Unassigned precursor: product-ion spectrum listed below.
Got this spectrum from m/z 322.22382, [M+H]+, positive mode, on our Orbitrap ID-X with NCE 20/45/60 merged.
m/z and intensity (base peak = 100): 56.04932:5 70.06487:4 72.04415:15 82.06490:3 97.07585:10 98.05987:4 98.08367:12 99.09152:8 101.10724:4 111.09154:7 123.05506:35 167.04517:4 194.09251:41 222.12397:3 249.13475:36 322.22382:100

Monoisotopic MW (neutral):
321.2165
Which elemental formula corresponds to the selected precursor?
C16H28N5O2+
Assign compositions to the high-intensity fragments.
249.13475 C12H17N4O2+, 194.09251 C9H12N3O2+, 123.05506 C6H7N2O+, 98.08367 C5H10N2+, 72.04415 C3H6NO+
Annotation, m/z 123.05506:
C6H7N2O+
Neutral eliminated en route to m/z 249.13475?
C4H11N
Molecular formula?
C16H27N5O2
Index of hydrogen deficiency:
6
Which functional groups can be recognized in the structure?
amide; tertiary amine; piperazine; pyrazole
Structure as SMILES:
Cc1cc(C(=O)N2CCN(C)CC2)nn1CC(=O)NCC(C)C
